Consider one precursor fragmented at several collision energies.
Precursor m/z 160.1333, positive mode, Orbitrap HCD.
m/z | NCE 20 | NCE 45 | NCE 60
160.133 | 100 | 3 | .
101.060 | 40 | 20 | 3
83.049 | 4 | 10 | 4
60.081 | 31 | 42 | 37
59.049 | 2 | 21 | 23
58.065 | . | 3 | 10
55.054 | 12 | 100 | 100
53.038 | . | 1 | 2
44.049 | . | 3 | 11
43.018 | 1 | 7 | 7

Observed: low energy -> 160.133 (C8H18NO2+) base peak; high energy -> 55.054 (C4H7+) base peak.
1. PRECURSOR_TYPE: [M]+
2. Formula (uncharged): C8H18NO2+
3. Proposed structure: C[N+](C)(C)CCCCC(=O)O
4. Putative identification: delta-Valerobetaine
